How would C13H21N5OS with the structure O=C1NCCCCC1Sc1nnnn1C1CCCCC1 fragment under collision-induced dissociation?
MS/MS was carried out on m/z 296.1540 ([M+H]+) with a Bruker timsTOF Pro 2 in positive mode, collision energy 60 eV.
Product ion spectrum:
mz,intensity
65.0392,141
67.0551,328
68.0496,132
70.0658,234
73.0110,316
82.0656,806
83.0733,407
84.0449,279
84.0809,793
87.0271,216
94.0663,120
96.0816,208
97.0888,134
98.0605,999
99.0274,194
101.0423,283
112.0765,530
113.0845,248
116.0537,515
144.0487,183
CCS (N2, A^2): 168.8
